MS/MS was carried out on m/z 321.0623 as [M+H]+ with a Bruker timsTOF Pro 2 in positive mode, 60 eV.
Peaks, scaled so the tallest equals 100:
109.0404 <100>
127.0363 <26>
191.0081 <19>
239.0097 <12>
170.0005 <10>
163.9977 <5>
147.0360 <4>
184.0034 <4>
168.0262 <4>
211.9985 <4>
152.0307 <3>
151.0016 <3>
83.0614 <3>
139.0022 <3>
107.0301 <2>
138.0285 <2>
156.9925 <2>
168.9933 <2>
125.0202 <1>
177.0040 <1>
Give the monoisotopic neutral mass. 320.0543
Parent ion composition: C14H11F2N4OS+
Annotate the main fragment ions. 239.0097 C10H5F2N2OS+, 109.0404 C5H5N2O+
Assign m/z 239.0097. C10H5F2N2OS+
Precursor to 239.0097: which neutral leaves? C4H6N2
What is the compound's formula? C14H10F2N4OS
Rings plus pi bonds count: 11
What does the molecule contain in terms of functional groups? amide, benzene ring, pyrazole, thiazole, aryl fluoride
Translate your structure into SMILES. Cn1nccc1C(=O)Nc1nc(-c2cc(F)ccc2F)cs1
